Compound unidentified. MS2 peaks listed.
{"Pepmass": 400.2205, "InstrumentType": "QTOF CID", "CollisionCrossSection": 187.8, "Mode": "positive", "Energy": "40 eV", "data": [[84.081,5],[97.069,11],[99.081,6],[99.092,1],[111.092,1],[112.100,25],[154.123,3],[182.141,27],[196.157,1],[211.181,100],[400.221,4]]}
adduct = [M+H]+
formula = C20H28F3N3O2
smiles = CC(C(=O)Nc1ccccc1C(F)(F)F)N1CCN(CC2CCOCC2)CC1
